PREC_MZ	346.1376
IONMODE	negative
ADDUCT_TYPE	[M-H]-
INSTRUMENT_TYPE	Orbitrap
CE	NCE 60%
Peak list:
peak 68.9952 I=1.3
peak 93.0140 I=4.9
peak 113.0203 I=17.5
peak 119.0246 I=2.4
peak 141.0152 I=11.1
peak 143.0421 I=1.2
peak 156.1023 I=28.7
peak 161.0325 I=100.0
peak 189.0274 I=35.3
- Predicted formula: C15H20F3N3O3
- What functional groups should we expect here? carboxylic acid; amide; piperidine; pyrazole; trifluoromethyl
- Translate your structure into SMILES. Cn1nc(C(F)(F)F)cc1CC(=O)N1CCCC(CCC(=O)O)C1
